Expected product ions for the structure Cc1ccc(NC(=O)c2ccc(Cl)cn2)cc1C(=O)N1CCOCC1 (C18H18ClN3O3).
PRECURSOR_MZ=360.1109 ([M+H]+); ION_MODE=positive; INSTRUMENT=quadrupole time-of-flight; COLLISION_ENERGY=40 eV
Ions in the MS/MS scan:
```text
m/z: 273.043; Int: 100
m/z: 218.038; Int: 86
m/z: 111.995; Int: 85
m/z: 245.048; Int: 67
m/z: 139.991; Int: 39
m/z: 183.069; Int: 37
m/z: 342.101; Int: 21
m/z: 190.042; Int: 19
```
